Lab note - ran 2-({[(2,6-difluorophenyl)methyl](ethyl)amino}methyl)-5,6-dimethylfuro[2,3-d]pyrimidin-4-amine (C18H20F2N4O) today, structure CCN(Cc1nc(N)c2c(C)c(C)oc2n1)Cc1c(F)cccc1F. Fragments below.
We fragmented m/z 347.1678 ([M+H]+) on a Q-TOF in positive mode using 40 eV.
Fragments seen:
INTENSE (over 30%): 176.082 [C9H10N3O+] | MODERATE (5 to 30%): 149.071 [C8H9N2O+],127.036 [C7H5F2+],135.056 | FAINT (up to 5%): 219.125 [C11H15N4O+],147.056 [C8H7N2O+],107.061
CCS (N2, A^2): 178.0
